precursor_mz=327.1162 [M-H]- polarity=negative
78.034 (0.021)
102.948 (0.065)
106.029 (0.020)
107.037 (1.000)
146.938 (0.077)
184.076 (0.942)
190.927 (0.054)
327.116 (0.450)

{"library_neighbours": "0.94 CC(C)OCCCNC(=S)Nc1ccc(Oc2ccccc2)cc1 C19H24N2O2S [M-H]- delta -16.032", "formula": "C18H20N2O2S", "fragments": "184.076 C12H10NO-; 107.037 C6H5NO-", "smiles": "N(CC1CCCO1)C(=S)Nc1ccc(Oc2ccccc2)cc1", "name": "1-(4-phenoxyphenyl)-3-(tetrahydrofuran-2-ylmethyl)thiourea", "instrument": "Orbitrap ID-X", "collision_energy": "stepped or merged NCE 20/30/60"}
